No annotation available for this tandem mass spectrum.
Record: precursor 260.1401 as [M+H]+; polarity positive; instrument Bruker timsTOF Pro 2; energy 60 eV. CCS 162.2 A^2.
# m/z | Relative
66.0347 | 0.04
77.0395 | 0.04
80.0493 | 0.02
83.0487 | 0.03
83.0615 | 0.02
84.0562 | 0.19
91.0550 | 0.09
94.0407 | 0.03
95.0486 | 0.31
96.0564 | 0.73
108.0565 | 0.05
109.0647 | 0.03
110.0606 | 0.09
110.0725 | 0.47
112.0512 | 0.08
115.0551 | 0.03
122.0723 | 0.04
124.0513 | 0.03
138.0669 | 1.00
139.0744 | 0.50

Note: [M+H]+ assumed; M = 260.1401 - 1.0073 = 259.1328 Da.
10 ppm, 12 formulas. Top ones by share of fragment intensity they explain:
C7H17N9S +0.2 ppm, 99%
C14H17N3O2 +2.9 ppm, 100%
C9H18ClN7 +6.2 ppm, 99%
C7H14FN9O +8.8 ppm, 100%
The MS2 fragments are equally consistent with C14H17N3O2 and with C7H14FN9O; C14H17N3O2 is the formula (+2.9 ppm, RDBE 8).
Main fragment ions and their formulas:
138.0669 C6H8N3O+, loss of C8H10O
112.0512 C4H6N3O+, loss of C10H12O
110.0725 C5H8N3+, loss of C9H10O2
96.0564 C4H6N3+, loss of C10H12O2
95.0486 C6H7O+, loss of C8H11N3O
91.0550 C7H7+, loss of C7H11N3O2; benzyl/tropylium
84.0562 C3H6N3+, loss of C11H12O2
Q: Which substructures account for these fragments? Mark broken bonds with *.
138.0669 *Cc1nnc2n1CCOC2
95.0486 *Oc1ccccc1*
91.0550 *Cc1ccccc1*
Hit: 3-[(2-ethylphenoxy)methyl]-5H,6H,8H-[1,2,4]triazolo[3,4-c][1,4]oxazine, C14H17N3O2, CCc1ccccc1OCc1nnc2n1CCOC2
